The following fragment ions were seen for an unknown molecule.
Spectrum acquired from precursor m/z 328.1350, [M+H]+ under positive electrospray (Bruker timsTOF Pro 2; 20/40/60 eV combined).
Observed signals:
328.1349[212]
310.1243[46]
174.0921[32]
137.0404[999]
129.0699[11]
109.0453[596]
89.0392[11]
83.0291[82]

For [M+H]+ the neutral molecule weighs 328.1350 - 1.0073 = 327.1277.
47 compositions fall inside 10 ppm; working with C19H18FNO3 (+2.0 ppm; RDBE 11).
Explained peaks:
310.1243 C19H17FNO2+, loss of water (H2O)
137.0404 C8H6FO+, loss of C11H13NO2
109.0453 C7H6F+, loss of C12H13NO3; fluorobenzyl
Substructures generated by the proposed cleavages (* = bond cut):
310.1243 *C(=O)C1CN(C(=O)c2cccc(F)c2C)CC1c1ccccc1
137.0404 *C(=O)c1cccc(F)c1C
109.0453 *c1cccc(F)c1C
We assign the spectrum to rac-(3R,4R)-1-(3-fluoro-2-methylbenzoyl)-4-phenylpyrrolidine-3-carboxylic acid, formula C19H18FNO3, SMILES C1C(c2ccccc2)C(C(=O)O)CN1C(=O)c1cccc(F)c1C.
